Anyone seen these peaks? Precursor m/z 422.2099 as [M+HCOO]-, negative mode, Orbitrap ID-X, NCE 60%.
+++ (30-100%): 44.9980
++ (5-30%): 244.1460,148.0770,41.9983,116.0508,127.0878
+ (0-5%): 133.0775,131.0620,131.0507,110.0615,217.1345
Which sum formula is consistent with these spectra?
C23H27N3O2
Anyone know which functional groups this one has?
amide; benzene ring; pyridine; piperidine
In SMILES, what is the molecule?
O=C(NC1CC1c1cccnc1)C1CCN(C(=O)CCc2ccccc2)CC1
